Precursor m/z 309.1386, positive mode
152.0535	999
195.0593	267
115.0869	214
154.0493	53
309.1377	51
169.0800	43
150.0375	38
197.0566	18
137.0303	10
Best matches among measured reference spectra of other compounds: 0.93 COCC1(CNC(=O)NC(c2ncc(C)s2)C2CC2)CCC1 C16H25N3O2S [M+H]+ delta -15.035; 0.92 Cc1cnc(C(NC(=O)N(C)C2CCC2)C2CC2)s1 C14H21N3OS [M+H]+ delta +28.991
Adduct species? [M+H]+
What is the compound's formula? C14H20N4O2S
Which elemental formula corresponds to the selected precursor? C14H21N4O2S+
Main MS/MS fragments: 195.0593 C9H11N2OS+, 152.0535 C8H10NS+, 115.0869 C5H11N2O+
Name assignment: 1-[cyclopropyl(4-methyl-1,3-thiazol-2-yl)methyl]-3-(1-methyl-2-oxopyrrolidin-3-yl)urea
Any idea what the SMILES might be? Cc1csc(C(NC(=O)NC2CCN(C)C2=O)C2CC2)n1
MS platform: Bruker timsTOF Pro 2
Collision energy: 20 eV
CCS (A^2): 169.8
